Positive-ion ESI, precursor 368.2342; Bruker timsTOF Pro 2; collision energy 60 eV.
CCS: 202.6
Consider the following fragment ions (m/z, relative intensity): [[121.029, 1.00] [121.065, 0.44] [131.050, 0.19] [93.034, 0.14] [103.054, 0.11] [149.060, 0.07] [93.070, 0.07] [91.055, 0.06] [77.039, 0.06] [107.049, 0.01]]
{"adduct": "[M+H]+", "formula": "C22H29N3O2", "name": "2-ethoxy-N-{4-[(4-ethylpiperazin-1-yl)methyl]phenyl}benzamide", "smiles": "CCOc1ccccc1C(=O)Nc1ccc(CN2CCN(CC)CC2)cc1"}
